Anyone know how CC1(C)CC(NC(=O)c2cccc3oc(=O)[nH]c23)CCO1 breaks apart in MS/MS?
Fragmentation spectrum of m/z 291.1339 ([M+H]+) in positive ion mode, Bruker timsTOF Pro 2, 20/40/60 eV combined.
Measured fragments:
strong (>30%): 95.0859 162.0192 179.0452
medium (5-30%): 69.0701 74.0603 106.0291 113.0965 134.0239 217.0614 235.0718 291.1344
weak (<5%): 67.0538 78.0337 83.0855 93.0700 205.0617
